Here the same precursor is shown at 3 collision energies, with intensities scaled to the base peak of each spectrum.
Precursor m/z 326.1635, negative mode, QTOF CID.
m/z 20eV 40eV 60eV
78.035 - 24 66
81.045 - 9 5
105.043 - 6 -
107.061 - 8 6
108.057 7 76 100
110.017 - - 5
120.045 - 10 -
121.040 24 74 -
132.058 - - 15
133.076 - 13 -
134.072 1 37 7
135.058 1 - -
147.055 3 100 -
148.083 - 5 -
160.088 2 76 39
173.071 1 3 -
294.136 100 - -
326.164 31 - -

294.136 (C16H16N5O-) dominates at low energy and 108.057 (C5H6N3-) at high energy.
Q: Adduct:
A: [M-H]-
Q: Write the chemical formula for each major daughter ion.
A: 294.136 C16H16N5O-; 160.088 C9H10N3-; 147.055 C8H7N2O-; 134.072 C7H8N3-; 133.076 C8H9N2-; 132.058 C7H6N3-; 121.040 C6H5N2O-; 120.045 C7H6NO-
Q: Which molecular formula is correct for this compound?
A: C17H21N5O2
Q: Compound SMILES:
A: COC1CC(CNC(=O)c2cccnc2)N(c2cc(C)ncn2)C1
